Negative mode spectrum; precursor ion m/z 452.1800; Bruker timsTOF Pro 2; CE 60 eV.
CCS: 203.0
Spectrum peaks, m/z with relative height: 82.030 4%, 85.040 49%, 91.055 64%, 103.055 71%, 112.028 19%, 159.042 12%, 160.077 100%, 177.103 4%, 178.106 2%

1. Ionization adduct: [M+HCOO]-
2. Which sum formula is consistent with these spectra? C21H24F3N3O2
3. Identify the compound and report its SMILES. CNC(=O)C(Cc1ccccc1)NC(=O)NC(C)Cc1ccc(C(F)(F)F)cc1
